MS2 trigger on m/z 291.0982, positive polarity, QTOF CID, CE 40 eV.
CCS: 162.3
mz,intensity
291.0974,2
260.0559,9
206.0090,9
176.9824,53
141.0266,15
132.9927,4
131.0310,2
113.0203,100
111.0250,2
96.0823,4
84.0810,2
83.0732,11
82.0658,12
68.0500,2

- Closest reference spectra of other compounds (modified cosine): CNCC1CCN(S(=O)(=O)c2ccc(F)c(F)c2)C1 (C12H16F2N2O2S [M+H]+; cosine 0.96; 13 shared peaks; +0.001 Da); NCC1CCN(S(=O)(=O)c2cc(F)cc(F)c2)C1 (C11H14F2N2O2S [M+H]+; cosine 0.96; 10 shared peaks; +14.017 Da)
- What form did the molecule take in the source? [M+H]+
- Candidate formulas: C12H16F2N2O2S (+3.0 ppm), C9H14F4N2O4 (+6.7 ppm), C13H15N4O2P (-8.1 ppm); 45 CHNOPSFCl formulas within 10 ppm
- Which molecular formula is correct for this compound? C12H16F2N2O2S
- Deduced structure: CNCC1CCN(S(=O)(=O)c2cc(F)cc(F)c2)C1
